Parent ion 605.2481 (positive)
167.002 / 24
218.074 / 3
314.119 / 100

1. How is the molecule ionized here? [2M+Na]+
2. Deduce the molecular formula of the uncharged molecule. C16H21NO2S
3. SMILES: Cc1cc(CS(=O)Cc2ccc(C(C)(C)C)cc2)no1
4. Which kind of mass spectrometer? Bruker timsTOF Pro 2
5. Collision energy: stepped 20/40/60 eV
6. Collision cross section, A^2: 255.1
